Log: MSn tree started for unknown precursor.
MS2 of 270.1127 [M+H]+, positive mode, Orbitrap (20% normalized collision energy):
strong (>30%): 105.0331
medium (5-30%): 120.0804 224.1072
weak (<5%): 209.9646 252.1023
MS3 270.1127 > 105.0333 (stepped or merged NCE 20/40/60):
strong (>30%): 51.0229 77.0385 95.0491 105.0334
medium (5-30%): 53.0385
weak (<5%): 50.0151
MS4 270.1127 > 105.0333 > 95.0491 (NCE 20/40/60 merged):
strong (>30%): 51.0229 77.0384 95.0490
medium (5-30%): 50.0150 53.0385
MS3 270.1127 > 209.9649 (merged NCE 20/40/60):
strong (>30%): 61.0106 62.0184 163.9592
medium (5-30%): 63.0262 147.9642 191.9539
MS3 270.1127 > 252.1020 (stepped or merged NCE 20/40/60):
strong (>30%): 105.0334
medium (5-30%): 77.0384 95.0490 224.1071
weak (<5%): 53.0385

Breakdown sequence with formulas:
C16H16NO3+ -(C9H11NO2)-> C7H5O+
C16H16NO3+ -(H2O)-> C16H14NO2+
Q: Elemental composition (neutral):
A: C16H15NO3
Q: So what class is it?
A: Carboxylic acids and derivatives
Q: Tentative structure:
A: O=C(NC(Cc1ccccc1)C(=O)O)c1ccccc1
Q: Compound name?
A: N-Benzoyl-l-phenylalanine
Q: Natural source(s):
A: Penicillium brevicompactum
